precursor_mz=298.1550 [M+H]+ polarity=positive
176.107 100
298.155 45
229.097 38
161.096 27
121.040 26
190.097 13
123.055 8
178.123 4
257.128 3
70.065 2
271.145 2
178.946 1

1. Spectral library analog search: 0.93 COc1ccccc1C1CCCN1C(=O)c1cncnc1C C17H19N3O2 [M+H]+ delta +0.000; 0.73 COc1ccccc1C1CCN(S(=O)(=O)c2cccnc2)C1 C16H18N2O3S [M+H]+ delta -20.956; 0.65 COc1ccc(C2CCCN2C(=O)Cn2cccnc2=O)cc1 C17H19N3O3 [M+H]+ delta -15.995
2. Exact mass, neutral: 297.1477
3. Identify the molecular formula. C17H19N3O2
4. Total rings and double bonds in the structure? 10
5. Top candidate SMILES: COc1ccc(C2CCCN2C(=O)c2cncnc2C)cc1
6. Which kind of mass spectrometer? Orbitrap ID-X
7. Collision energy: NCE 20
